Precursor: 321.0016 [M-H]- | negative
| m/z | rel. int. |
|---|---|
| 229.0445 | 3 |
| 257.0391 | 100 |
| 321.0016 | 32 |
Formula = C13H10N2O4S2
Precursor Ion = C13H9N2O4S2-
Fragments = 257.0391 C13H9N2O2S-
Smiles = c1ccoc1-c1nc2sc3c(c2c(=O)[nH]1)CCS(=O)(=O)C3
Instrument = Bruker timsTOF Pro 2
Collision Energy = 20 eV
Ccs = 169.5
